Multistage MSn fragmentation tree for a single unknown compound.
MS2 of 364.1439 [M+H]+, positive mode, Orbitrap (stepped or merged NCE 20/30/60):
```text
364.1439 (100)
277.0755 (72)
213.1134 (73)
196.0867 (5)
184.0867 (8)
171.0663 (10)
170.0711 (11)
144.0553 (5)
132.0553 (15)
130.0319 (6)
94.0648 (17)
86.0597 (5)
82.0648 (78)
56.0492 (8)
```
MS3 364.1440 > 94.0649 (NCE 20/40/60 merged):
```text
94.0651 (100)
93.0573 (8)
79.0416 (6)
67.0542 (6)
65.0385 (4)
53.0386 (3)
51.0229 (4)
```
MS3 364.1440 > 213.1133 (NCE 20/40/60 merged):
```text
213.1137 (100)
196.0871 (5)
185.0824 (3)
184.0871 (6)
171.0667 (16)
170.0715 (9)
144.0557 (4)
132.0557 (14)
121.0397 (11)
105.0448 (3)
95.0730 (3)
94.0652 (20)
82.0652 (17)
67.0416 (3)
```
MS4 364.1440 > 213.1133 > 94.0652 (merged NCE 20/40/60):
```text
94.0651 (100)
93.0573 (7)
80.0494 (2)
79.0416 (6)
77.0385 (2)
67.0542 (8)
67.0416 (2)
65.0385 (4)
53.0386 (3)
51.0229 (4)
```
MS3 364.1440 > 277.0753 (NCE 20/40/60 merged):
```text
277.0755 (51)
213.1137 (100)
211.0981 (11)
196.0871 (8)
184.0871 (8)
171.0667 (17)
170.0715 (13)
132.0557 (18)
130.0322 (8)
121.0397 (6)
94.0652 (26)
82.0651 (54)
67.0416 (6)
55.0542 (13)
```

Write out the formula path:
C16H22N5O3S+ -(C10H14N4O3S)-> C6H8N+
C16H22N5O3S+ -(C4H9NO3S)-> C12H13N4+ -(C6H5N3)-> C6H8N+
C16H22N5O3S+ -(C4H9NO)-> C12H13N4O2S+
Candidate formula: C16H21N5O3S
Structure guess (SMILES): N#Cc1ccc(N2CC3CCN(S(=O)(=O)N4CCOCC4)C3C2)nc1
